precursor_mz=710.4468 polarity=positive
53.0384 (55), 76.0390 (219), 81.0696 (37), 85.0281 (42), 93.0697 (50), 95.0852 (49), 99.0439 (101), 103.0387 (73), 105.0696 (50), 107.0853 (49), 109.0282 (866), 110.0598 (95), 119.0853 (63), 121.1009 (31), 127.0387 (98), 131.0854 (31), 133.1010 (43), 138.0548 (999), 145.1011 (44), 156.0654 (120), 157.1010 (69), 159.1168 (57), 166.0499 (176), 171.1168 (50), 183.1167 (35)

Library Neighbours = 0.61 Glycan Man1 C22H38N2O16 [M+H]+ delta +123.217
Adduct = [M+H]+
Formula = C38H63NO11
Fragments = 166.0499 C8H8NO3+; 156.0654 C7H10NO3+; 138.0548 C7H8NO2+; 127.0387 C6H7O3+; 110.0598 C6H8NO+; 109.0282 C6H5O2+; 99.0439 C5H7O2+; 76.0390 C2H6NO2+
Smiles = CC(O)(CC(=O)NCC(=O)O)CC(=O)OC1C(O)CC2(C)C3=C(CCC2C1(C)C)C1(C)CCC(C(CO)CCC(O)C(C)(C)O)C1(C)C(O)C3
Name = Fasciculic acid C
Reported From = Hypholoma fasciculare
Instrument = Orbitrap ID-X
Collision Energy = 60% (normalized)
